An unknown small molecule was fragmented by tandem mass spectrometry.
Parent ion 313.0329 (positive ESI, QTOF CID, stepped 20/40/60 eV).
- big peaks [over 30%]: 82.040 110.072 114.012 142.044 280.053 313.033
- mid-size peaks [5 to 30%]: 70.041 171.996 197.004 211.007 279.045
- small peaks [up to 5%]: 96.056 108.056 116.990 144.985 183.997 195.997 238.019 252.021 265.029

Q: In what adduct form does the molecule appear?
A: [M+H]+
Q: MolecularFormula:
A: C12H10ClFN4OS
Q: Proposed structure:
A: CCn1ncnc1CSc1nc2cc(F)cc(Cl)c2o1
